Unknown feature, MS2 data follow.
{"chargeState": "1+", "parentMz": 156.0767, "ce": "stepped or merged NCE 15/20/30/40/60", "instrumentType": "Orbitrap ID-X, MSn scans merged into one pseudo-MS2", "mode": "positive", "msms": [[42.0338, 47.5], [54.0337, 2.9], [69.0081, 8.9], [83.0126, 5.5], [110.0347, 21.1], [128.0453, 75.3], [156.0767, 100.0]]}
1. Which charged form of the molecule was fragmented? [M+H]+
2. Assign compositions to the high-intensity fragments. 128.0453 C4H6N3O2+, 110.0347 C4H4N3O+
3. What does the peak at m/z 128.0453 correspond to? C4H6N3O2+
4. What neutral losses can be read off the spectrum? C2H4 (ethylene) to 128.0453
5. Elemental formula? C6H9N3O2
6. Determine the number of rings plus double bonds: 4
7. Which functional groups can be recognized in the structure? carboxylic acid
8. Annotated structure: CCn1nnc(C)c1C(=O)O
